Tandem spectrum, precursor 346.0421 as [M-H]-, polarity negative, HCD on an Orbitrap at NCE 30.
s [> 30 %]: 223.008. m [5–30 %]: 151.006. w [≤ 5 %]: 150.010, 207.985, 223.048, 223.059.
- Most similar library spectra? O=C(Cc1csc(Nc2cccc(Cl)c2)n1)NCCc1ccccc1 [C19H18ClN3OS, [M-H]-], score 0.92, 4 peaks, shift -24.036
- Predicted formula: C16H14ClN3O2S
- Resolved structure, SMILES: c1ccc(CNC(=O)Cc2csc(Nc3cccc(Cl)c3)n2)o1
